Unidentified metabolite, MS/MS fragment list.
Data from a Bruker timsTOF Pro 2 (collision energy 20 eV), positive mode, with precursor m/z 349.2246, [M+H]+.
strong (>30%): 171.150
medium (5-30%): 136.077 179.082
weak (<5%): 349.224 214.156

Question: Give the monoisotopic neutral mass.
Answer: 348.2161
Question: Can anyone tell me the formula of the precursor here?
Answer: C18H29N4O3+
Question: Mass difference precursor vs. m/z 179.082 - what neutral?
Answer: C9H18N2O
Question: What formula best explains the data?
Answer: C18H28N4O3
Question: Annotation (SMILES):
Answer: Cc1cc(C)c(CNC(=O)N2CCN(CC3CCCO3)CC2)c(=O)[nH]1
